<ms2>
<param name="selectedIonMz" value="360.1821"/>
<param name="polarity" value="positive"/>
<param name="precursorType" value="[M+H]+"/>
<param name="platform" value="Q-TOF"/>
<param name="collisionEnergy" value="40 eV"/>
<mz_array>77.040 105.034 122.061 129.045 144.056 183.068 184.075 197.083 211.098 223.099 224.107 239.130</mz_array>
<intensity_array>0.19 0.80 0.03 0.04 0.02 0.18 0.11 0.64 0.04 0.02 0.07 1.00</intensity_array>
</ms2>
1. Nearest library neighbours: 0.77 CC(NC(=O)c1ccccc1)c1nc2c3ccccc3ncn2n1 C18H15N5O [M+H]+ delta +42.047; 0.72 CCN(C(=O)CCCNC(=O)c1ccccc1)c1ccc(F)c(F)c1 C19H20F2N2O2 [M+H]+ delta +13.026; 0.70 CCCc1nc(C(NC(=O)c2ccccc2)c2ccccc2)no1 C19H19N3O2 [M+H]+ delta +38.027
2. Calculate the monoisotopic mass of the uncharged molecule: 359.1746
3. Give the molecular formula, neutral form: C21H21N5O
4. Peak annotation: 239.130 C14H15N4+, 197.083 C11H9N4+, 183.068 C10H7N4+, 122.061 C7H8NO+, 105.034 C7H5O+, 77.040 C6H5+
5. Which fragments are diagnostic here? 105.034 = benzoyl; 77.040 = phenyl
6. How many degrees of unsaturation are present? 14
7. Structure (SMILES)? CC(C)CC(NC(=O)c1ccccc1)c1nc2c3ccccc3ncn2n1
